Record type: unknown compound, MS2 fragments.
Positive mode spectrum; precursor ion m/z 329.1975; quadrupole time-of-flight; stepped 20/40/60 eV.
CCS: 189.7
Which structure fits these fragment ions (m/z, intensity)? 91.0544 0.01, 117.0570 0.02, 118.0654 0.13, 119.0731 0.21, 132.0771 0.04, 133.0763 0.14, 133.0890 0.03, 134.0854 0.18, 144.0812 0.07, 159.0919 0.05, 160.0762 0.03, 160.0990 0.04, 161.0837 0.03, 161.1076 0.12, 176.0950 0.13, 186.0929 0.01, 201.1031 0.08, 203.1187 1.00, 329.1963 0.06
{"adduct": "[M+H]+", "formula": "C18H24N4O2", "smiles": "C(C)CCc1noc(C(C)Nc2ccc3c(c2)CCN3C(C)=O)n1"}
